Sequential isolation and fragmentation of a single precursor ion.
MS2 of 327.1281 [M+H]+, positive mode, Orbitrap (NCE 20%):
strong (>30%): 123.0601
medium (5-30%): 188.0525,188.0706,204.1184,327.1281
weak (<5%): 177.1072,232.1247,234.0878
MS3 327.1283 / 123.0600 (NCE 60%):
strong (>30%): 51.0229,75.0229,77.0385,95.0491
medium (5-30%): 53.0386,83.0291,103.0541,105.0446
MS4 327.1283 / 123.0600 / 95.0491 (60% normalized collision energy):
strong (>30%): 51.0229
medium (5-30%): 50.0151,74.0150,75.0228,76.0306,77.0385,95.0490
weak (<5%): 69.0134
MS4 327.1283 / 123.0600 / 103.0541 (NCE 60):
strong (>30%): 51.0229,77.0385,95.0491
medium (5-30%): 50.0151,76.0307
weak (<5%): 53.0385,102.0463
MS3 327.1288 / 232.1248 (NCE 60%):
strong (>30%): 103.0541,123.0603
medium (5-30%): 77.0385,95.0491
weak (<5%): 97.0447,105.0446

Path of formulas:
C14H20FN4O2S+, minus C6H12N4O2S gives C8H8F+, minus FH gives C8H7+
C14H20FN4O2S+, minus CH5NO2S gives C13H15FN3+
Write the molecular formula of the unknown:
C14H19FN4O2S
SMILES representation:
Cc1cc(F)ccc1Cn1cc(C(C)(C)NS(C)(=O)=O)nn1
